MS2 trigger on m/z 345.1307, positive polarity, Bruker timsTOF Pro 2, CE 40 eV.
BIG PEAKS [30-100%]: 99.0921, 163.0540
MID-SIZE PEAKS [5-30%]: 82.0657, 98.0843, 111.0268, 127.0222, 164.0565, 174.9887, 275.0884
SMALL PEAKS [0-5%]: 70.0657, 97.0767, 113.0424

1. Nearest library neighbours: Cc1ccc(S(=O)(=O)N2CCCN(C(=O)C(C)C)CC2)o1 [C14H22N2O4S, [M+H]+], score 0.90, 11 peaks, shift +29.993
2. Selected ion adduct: [M+H]+
3. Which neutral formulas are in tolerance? C13H24ClF2N2O2P (+0.7 ppm), C15H24N2O3S2 (+1.7 ppm), C10H17ClN10O2 (+2.8 ppm), C9H21ClN6O6 (+6.7 ppm); 79 CHNOPSFCl formulas within 10 ppm
4. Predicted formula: C15H24N2O3S2
5. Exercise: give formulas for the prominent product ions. 275.0884 C11H19N2O2S2+; 174.9887 C6H7O2S2+; 111.0268 C6H7S+; 99.0921 C5H11N2+; 98.0843 C5H10N2+
6. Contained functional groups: amide; sulfonamide; thiophene
7. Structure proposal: Cc1cc(C)c(S(=O)(=O)N2CCCN(C(=O)C(C)C)CC2)s1
